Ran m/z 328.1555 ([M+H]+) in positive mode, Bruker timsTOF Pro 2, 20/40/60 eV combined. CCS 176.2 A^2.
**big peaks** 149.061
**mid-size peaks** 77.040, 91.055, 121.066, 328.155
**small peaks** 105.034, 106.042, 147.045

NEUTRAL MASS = 327.1471
FRAGMENTS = 149.061 C9H9O2+; 121.066 C8H9O+; 106.042 C7H6O+; 91.055 C7H7+; 77.040 C6H5+
FORMULA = C19H21NO4
RDBE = 10
SMILES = O(C)c1cc(C(=O)N(C)CC2COc3ccccc3O2)ccc1C
